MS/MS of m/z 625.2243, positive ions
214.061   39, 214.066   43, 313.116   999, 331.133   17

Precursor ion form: [2M+H]+. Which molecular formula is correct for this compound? C13H12N8O2. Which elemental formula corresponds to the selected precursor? C26H25N16O4+. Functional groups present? amide; benzene ring; pyrazole. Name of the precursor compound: 1-phenyl-N3-[(1H-1,2,3,4-tetrazol-5-yl)methyl]-1H-pyrazole-3,5-dicarboxamide. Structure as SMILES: O=C(NCc1nnn[nH]1)c1cc(C(N)=O)n(-c2ccccc2)n1. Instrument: Bruker timsTOF Pro 2. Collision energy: 20 eV. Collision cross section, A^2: 286.4.
